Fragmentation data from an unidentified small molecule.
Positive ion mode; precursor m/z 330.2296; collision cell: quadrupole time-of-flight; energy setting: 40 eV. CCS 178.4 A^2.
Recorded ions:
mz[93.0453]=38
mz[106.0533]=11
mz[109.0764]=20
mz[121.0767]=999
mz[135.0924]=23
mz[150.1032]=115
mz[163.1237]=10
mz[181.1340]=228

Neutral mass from [M+H]+: 330.2296 - 1.0073 = 329.2223 Da.
Considering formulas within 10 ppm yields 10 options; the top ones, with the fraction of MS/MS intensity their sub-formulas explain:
C15H28FN5O2 -1.2 ppm, 100%
C18H27N5O +2.3 ppm, 100%
C16H32N3O2P -2.7 ppm, 100%
Equal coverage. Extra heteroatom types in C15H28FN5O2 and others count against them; C18H27N5O stands (+2.3 ppm, RDBE 8).
Explained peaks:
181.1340 C10H17N2O+, loss of C8H11N3
150.1032 C8H12N3+, loss of C10H16N2O
121.0767 C7H9N2+, loss of C11H19N3O
93.0453 C5H5N2+, loss of C13H23N3O
Cleavage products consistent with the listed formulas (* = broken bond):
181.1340 *C1CCCOC1c1ccnn1CC
150.1032 *CNC(C)c1nccnc1C
121.0767 *C(C)c1nccnc1C
93.0453 *c1nccnc1C
Conclusion: {[(2R,3S)-2-(1-ethyl-1H-pyrazol-5-yl)oxan-3-yl]methyl}[1-(3-methylpyrazin-2-yl)ethyl]amine, C18H27N5O, CCn1nccc1C1OCCCC1CNC(C)c1nccnc1C.
